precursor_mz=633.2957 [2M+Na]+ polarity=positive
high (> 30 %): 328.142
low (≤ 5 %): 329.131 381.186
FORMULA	C19H19N3O
INSTRUMENT	Bruker timsTOF Pro 2
COLLISION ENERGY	20 eV
CCS	245.1
